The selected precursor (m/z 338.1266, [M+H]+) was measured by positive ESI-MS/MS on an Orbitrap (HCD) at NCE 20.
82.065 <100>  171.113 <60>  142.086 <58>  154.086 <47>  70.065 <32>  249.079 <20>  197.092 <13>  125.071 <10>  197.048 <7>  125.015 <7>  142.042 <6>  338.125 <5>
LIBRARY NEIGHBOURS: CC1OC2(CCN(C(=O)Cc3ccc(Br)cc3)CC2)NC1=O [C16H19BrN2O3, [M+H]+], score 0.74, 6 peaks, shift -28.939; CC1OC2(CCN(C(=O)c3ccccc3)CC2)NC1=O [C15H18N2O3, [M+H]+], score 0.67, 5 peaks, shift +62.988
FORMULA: C16H20ClN3O3
FRAGMENTS: 249.079 C13H14ClN2O+; 197.092 C9H13N2O3+; 171.113 C8H15N2O2+; 154.086 C8H12NO2+; 142.086 C7H12NO2+; 125.071 C6H9N2O+; 82.065 C5H8N+; 70.065 C4H8N+
GROUPS: lactam; urea; benzene ring; piperidine; aryl chloride
SMILES: CC1OC2(CCN(C(=O)NCc3ccccc3Cl)CC2)NC1=O
